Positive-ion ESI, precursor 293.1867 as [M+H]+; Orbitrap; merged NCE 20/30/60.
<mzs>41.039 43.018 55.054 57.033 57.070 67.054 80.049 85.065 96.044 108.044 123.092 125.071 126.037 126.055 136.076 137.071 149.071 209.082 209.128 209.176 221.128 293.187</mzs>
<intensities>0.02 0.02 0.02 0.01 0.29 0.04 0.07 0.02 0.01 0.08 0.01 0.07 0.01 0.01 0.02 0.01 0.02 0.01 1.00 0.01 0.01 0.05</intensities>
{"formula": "C16H24N2O3", "smiles": "CC(C)(C)C(=O)NCc1ccnc(OC2CCOCC2)c1"}
